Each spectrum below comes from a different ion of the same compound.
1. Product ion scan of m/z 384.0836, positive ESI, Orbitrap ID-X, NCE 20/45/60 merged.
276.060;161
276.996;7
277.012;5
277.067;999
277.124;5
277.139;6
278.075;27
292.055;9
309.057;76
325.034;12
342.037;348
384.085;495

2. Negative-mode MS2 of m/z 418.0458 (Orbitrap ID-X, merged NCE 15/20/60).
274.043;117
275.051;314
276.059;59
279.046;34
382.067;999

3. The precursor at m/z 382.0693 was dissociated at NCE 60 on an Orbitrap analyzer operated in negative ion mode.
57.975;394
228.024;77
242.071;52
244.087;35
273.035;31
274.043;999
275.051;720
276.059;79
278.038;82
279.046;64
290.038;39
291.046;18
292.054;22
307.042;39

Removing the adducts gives 383.0763 from 384.0836 as [M+H]+; 383.0764 from 418.0458 as [M+Cl]-; 383.0766 from 382.0693 as [M-H]-.
Q: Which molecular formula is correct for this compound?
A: C19H17N3O2S2
Q: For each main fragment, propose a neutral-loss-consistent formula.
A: from the [M+Cl]- precursor, 382.067 C19H16N3O2S2-
Q: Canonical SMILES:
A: CC(C)S(=O)(=O)c1ccc2nccc(Nc3ccc4scnc4c3)c2c1
